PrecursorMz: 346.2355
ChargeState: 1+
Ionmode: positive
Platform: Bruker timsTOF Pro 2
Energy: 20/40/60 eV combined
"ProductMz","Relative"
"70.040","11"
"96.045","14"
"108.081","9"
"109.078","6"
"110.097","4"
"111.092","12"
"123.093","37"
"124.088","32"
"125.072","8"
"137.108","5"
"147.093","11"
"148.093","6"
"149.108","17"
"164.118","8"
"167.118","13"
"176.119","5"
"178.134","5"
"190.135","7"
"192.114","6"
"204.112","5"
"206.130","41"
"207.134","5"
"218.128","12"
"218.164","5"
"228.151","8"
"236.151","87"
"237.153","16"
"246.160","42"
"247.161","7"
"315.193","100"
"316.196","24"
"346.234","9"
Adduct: [M+H]+
Formula: C17H27N7O
Smiles: Cc1nn(C)c(C)c1C1C(NC(C)CCn2cncn2)CC(=O)N1C
